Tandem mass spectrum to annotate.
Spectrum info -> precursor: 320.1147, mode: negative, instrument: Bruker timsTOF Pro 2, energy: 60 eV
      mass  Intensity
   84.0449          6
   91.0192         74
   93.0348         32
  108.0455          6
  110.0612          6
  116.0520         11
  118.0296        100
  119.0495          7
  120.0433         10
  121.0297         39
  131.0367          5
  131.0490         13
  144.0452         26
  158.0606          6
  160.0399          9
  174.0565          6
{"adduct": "[M-H]-", "formula": "C16H19NO6", "smiles": "COCCN(Cc1ccc2c(c1)OCO2)C(=O)C1CC1C(=O)O"}
